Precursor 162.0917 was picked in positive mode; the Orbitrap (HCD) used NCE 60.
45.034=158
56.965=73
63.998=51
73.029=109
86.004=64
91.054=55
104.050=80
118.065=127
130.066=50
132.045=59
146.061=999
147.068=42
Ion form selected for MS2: [M+H-2H2O]+. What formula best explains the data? C10H15NO3. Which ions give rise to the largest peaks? 146.061 C9H8NO+, 132.045 C8H6NO+, 118.065 C8H8N+, 104.050 C7H6N+, 45.034 C2H5O+. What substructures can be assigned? carboxylic acid; lactam. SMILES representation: O=C(O)C1CC(=O)N(C2CCCC2)C1.
